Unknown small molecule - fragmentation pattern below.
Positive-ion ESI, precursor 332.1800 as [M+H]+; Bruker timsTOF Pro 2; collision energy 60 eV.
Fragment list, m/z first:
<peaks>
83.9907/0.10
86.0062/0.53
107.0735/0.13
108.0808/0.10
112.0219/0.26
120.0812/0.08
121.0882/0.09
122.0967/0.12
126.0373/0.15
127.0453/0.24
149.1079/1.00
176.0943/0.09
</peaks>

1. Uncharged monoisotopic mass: 331.1718
2. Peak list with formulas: 149.1079 C9H13N2+; 127.0453 C6H9NS+; 86.0062 C3H4NS+
3. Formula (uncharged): C18H25N3OS
4. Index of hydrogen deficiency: 8
5. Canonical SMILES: Cc1cc(N(C)C)cc(C)c1NC(=O)c1cnc(C(C)(C)C)s1
